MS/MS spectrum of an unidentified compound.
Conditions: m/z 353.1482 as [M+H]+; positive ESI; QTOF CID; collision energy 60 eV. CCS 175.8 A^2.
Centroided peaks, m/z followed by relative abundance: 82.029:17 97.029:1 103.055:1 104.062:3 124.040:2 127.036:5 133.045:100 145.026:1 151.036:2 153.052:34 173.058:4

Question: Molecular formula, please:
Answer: C18H19F3N2O2
Question: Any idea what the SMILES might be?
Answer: Cc1noc(C)c1C(=O)N(C1CC1)C(C)c1cccc(C(F)(F)F)c1
